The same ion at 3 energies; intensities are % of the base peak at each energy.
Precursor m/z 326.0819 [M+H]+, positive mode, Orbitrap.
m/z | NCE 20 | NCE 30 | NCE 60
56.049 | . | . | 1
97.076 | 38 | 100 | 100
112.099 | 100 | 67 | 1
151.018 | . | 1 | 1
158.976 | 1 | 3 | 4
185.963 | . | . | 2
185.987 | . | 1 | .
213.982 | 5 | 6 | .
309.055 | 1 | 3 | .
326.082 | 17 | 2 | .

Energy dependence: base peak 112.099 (C6H12N2+) at low CE -> 97.076 (C5H9N2+) at high CE.
{"fragments": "112.099 C6H12N2+, 97.076 C5H9N2+", "formula": "C15H17Cl2N3O", "smiles": "COc1c(C(C#N)N2N=C(C)CC2(C)C)ccc(Cl)c1Cl"}
